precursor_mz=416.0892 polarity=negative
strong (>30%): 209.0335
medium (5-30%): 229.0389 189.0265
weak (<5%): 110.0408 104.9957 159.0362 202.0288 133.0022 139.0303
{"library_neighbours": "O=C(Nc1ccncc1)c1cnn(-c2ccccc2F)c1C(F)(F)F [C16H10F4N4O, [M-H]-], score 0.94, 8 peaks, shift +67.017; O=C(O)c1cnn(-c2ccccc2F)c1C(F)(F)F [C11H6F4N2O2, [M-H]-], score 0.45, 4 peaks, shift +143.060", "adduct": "[M-H]-", "formula": "C18H11F4N7O", "smiles": "O=C(Nc1ccc(-n2nccn2)nc1)c1cnn(-c2ccccc2F)c1C(F)(F)F", "instrument": "Bruker timsTOF Pro 2", "collision_energy": "40 eV", "ccs": "195.4"}
